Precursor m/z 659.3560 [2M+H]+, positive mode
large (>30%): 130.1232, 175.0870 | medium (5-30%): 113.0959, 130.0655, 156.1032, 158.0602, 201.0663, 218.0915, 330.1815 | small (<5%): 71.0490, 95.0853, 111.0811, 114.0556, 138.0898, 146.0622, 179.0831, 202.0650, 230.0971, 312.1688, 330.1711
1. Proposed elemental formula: C18H23N3O3
2. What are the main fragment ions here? 218.0915 C11H12N3O2+, 201.0663 C11H9N2O2+, 175.0870 C10H11N2O+, 130.1232 C7H16NO+, 130.0655 C9H8N+
3. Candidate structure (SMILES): [nH]1c(=O)cc(CNC(=O)NCCC2CCCCO2)c2ccccc12
4. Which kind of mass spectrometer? Bruker timsTOF Pro 2
5. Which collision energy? 60 eV
6. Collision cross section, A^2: 252.2
